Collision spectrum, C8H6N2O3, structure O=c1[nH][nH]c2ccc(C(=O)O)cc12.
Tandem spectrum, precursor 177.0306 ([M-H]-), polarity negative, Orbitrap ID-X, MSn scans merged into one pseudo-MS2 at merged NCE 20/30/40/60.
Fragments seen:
41.9982/14% CNO-; 105.0344/21%; 121.0292/4%; 133.0403/100% C7H5N2O-; 177.0302/57% C8H5N2O3-
